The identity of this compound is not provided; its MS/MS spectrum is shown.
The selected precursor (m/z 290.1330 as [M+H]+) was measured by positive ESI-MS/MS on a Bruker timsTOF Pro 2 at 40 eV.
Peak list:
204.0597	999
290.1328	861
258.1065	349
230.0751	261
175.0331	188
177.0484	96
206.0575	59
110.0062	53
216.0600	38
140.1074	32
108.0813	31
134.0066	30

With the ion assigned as [M+H]+, the free molecule has mass 290.1330 - 1.0073 = 289.1257.
27 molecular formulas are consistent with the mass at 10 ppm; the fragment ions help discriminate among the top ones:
C9H18F3N3O4 +2.7 ppm, 92%
C15H19N3OS +2.9 ppm, 97%
C14H21ClFNO2 +4.3 ppm, 93%
Consensus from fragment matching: C15H19N3OS (+2.9 ppm error, RDBE 8).
Fragments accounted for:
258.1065 C14H16N3S+, loss of methanol (CH4O)
230.0751 C12H12N3S+, loss of C3H8O
216.0600 C11H10N3S+, loss of C4H10O
204.0597 C10H10N3S+, loss of C5H10O
177.0484 C9H9N2S+, loss of C6H11NO
175.0331 C9H7N2S+, loss of C6H13NO
Proposed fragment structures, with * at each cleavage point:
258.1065 *C1CCN(c2cc(C)nc(-c3cccs3)n2)CC1
177.0484 *c1cc(C)nc(-c2cccs2)n1
175.0331 *c1cc(C)nc(-c2cccs2)n1
Verdict: COC1CCN(c2cc(C)nc(-c3cccs3)n2)CC1 (formula C15H19N3OS).
